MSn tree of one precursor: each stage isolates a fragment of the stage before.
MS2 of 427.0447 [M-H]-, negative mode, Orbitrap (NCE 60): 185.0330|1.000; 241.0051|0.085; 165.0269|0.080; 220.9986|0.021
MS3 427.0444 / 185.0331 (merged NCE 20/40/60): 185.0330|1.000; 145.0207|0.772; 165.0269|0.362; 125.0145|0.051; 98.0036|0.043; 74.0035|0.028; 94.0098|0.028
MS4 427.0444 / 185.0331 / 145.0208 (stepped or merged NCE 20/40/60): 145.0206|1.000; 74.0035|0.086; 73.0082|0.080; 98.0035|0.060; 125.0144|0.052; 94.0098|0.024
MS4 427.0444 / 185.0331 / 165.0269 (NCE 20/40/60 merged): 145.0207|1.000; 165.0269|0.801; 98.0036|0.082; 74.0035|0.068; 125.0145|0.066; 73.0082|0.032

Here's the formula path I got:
C18H9F6N4S-, minus C10H5F3N2S gives C8H4F3N2-, minus F2H2 gives C8H2FN2-
C18H9F6N4S-, minus C10H5F3N2S gives C8H4F3N2-, minus FH gives C8H3F2N2-
formula	C18H10F6N4S
smiles	c1(-c2csc(Nc3ccc(C(F)(F)F)cc3)n2)c(C(F)(F)F)nc2ccccn12
name	Antitumor Compound 1
